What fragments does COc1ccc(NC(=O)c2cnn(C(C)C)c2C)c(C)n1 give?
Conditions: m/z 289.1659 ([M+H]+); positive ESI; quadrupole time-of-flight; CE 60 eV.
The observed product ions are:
80.0499 <0.021> "C5H6N+"
82.0293 <0.054>
95.0606 <0.050> "C5H7N2+"
96.0687 <0.051> "C5H8N2+"
105.0449 <0.029> "C6H5N2+"
108.0558 <0.021> "C5H6N3+"
109.0399 <1.000> "C5H5N2O+"
121.0401 <0.031> "C6H5N2O+"
122.0473 <0.041> "C6H6N2O+"
123.0552 <0.022> "C6H7N2O+"
124.0632 <0.170> "C6H8N2O+"
139.0869 <0.021> "C7H11N2O+"
150.0424 <0.046> "C7H6N2O2+"
CCS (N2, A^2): 174.8
